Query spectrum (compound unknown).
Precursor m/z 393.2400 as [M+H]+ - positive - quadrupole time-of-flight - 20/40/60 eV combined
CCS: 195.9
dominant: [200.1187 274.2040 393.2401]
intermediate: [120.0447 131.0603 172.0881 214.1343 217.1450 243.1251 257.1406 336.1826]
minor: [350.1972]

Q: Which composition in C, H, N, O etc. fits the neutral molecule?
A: C22H28N6O
Q: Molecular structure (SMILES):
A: O=C(Cc1ccncc1)N1CC2(CN(C)CC2c2ccnc(N3CCCC3)n2)C1
